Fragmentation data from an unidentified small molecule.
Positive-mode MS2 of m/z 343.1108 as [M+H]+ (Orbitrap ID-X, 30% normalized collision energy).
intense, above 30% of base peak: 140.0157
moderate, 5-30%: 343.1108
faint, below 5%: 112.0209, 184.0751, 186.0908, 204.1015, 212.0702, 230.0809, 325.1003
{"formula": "C18H18N2O3S", "smiles": "N1(C(=O)c2sc(C)nc2C)CCCC2(C1)OC(=O)c1ccccc12"}
